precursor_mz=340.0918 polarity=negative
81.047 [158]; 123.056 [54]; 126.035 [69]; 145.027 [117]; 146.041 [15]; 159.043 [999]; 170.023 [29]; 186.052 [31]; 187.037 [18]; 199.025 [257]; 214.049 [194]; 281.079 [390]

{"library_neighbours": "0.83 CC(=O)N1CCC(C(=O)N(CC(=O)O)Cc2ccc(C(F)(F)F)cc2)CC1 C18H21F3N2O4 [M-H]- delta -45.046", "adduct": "[M-H]-", "formula": "C15H14F3N3O3", "precursor_ion": "C15H13F3N3O3-", "rdbe": "9", "groups": "carboxylic acid; amide; benzene ring; pyrazole; trifluoromethyl", "smiles": "CN(Cc1cccc(C(F)(F)F)c1)C(=O)c1c(C(=O)O)cnn1C", "instrument": "Bruker timsTOF Pro 2", "collision_energy": "40 eV", "ccs": "177.6"}
